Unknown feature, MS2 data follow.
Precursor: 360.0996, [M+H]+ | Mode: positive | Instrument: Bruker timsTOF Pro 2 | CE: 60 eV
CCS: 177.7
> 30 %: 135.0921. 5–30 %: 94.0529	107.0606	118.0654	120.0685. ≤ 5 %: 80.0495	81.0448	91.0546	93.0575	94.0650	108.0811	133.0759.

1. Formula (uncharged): C15H16F3N3O2S
2. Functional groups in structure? sulfonamide; benzene ring; imidazole; aryl fluoride
3. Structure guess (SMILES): c1(F)c(S(=O)(=O)N(C)Cc2cn3c(n2)CCCC3)ccc(F)c1F
